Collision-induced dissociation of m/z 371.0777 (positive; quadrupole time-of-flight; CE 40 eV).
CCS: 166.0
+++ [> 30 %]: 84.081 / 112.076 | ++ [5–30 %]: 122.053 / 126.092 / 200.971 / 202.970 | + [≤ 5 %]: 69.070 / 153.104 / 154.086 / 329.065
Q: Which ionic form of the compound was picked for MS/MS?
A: [M+H]+
Q: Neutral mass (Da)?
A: 370.0692
Q: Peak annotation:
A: 126.092 C7H12NO+; 112.076 C6H10NO+; 84.081 C5H10N+
Q: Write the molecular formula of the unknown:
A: C16H20BrFN2O2
Q: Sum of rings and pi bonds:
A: 7
Q: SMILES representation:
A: CC(=O)N1CCCC(C(=O)NCCc2ccc(F)c(Br)c2)C1
